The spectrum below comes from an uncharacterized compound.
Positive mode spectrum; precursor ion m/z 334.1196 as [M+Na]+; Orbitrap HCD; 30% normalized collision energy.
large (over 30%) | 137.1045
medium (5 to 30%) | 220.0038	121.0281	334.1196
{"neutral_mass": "311.1304", "precursor_ion": "C14H21N3NaO3S+", "formula": "C14H21N3O3S", "smiles": "Cc1ccc(S(=O)(=O)NC(=O)NN2CCCCCC2)cc1", "name": "tolazamide"}
